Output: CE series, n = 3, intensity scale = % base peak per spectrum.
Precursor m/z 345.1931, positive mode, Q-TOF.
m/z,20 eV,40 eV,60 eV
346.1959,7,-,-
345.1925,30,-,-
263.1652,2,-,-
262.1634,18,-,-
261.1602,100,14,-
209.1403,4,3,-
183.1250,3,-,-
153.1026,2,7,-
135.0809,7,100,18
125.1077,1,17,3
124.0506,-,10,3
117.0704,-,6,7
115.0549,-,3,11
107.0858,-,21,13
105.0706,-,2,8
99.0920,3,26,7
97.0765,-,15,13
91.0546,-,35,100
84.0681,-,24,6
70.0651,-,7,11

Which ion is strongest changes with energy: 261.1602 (C15H21N2O2+) at the low end, 91.0546 (C7H7+) at the high end.
Adduct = [M+H]+
Fragments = 261.1602 C15H21N2O2+, 135.0809 C9H11O+, 125.1077 C7H13N2+, 124.0506 C5H6N3O+, 115.0549 C9H7+, 107.0858 C8H11+, 99.0920 C5H11N2+, 97.0765 C5H9N2+
Formula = C18H24N4O3
Smiles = Cc1cccc(OC(C)C(=O)N2CCN(Cc3noc(C)n3)CC2)c1
